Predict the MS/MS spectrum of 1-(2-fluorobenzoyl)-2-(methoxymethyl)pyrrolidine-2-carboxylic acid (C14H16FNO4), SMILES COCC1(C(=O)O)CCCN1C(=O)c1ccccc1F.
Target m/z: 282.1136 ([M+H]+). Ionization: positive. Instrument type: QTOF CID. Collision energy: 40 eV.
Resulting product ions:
strong (>30%): 123.0245
medium (5-30%): 95.0296 114.0920 250.0885
weak (<5%): 82.0654
